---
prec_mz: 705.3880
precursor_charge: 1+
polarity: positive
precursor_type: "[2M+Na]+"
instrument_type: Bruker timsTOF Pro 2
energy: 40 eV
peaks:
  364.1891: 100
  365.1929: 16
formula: C21H27NO3
fragments: 364.1891 C21H27NNaO3+
